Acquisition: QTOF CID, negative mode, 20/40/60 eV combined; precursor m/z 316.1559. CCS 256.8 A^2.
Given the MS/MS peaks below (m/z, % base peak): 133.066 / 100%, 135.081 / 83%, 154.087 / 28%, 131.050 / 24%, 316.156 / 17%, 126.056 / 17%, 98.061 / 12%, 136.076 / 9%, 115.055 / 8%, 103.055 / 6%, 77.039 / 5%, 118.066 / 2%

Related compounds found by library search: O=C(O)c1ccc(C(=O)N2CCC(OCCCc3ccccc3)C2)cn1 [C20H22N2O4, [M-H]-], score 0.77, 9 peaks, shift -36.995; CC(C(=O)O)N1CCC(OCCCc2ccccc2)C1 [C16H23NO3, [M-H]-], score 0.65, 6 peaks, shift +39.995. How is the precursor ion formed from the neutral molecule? [M-H]-. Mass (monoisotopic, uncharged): 317.1627. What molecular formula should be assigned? C18H23NO4. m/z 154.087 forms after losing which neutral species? C10H10O2. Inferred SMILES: O=C(O)C1(C(=O)N2CCC(OCCCc3ccccc3)C2)CC1.
